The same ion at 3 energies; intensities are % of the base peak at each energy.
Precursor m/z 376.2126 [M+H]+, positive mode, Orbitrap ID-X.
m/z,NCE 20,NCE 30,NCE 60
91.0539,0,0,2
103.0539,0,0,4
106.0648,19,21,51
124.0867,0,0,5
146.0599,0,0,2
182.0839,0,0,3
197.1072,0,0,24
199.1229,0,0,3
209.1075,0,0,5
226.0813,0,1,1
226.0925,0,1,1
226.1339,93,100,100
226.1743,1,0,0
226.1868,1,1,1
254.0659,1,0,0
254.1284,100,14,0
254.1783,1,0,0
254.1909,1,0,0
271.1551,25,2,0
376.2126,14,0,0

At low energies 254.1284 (C15H16N3O+) dominates the spectrum; 226.1339 (C14H16N3+) does so at high energies.
{"formula": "C22H25N5O", "class": "Organic acids and derivatives > Carboxylic acids and derivatives > Amino acids, peptides, and analogues", "smiles": "c1cc(CCNC(=O)C(Cc2ccccc2)Nc2nc(C)cc(C)n2)ccn1"}
